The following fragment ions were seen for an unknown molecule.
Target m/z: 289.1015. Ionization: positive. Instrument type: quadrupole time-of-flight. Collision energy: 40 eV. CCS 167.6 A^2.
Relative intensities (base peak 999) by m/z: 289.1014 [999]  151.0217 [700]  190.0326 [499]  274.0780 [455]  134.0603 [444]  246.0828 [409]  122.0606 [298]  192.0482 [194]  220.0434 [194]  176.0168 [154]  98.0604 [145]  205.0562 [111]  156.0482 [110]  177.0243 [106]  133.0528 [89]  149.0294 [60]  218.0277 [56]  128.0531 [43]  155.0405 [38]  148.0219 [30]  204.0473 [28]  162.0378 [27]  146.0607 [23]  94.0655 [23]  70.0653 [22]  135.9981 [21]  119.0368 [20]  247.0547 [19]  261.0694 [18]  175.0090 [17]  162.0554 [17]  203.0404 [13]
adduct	[M+H]+
neutral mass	288.0932
formula	C15H16N2O2S
rdbe	9
name	2-(4-methoxyphenyl)-5-(pyrrolidine-1-carbonyl)-1,3-thiazole
smiles	COc1ccc(-c2ncc(C(=O)N3CCCC3)s2)cc1
